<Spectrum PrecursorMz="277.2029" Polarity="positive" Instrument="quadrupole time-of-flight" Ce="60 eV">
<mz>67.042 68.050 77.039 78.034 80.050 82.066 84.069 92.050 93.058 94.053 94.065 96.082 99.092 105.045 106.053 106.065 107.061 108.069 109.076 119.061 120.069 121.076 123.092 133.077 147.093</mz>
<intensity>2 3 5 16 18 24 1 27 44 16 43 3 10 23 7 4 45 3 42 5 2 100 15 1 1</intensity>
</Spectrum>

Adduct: [M+H]+
Neutral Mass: 276.1950
Precursor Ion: C15H25N4O+
Fragments: 121.076 C7H9N2+, 107.061 C6H7N2+, 93.058 C6H7N+
Formula: C15H24N4O
Rdbe: 6
Groups: lactam, tertiary amine, pyridine, piperazine
Smiles: CC1C(=O)NCCN1Cc1ccc(N(C)C(C)C)nc1
